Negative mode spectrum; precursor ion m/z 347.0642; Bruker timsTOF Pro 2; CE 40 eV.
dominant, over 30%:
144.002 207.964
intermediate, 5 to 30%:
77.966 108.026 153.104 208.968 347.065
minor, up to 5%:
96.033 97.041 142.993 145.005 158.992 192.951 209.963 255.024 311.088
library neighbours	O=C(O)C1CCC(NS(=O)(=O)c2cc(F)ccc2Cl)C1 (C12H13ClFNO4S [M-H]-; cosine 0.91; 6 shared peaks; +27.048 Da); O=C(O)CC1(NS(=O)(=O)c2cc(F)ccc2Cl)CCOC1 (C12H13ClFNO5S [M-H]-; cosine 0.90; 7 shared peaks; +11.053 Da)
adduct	[M-H]-
formula	C14H18ClFN2O3S
groups	lactam, sulfonamide, benzene ring, aryl fluoride, aryl chloride
smiles	CC(C)(C)N1CC(NS(=O)(=O)c2cc(F)ccc2Cl)CC1=O
